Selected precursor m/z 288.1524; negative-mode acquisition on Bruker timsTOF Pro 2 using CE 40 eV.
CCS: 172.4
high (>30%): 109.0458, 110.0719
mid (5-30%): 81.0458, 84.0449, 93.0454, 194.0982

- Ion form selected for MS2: [M-H]-
- Proposed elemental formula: C16H20FN3O
- What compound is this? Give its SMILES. Cc1c[nH]c(CNC(=O)CC(C)Cc2cccc(F)c2)n1
- Compound: 4-(3-fluorophenyl)-3-methyl-N-[(4-methyl-1H-imidazol-2-yl)methyl]butanamide
